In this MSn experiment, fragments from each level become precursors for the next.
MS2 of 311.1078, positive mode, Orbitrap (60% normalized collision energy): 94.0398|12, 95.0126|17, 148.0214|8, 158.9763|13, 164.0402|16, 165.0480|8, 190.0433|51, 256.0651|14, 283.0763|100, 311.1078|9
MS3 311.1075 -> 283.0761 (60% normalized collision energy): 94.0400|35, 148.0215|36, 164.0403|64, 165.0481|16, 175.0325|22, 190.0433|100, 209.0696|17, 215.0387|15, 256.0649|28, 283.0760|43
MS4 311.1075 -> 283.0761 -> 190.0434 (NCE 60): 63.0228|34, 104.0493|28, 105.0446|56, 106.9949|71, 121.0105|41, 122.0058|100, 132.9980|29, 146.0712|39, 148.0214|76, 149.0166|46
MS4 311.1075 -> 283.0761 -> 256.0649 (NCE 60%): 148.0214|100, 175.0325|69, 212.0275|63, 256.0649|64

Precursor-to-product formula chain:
C15H15N6S+ -(C2H4)-> C13H11N6S+ -(CHN)-> C12H10N5S+
Adduct: [M+H]+
Formula: C15H14N6S
Smiles: CCn1cnc2c(Nc3ccc4sc(C)nc4c3)ncnc21
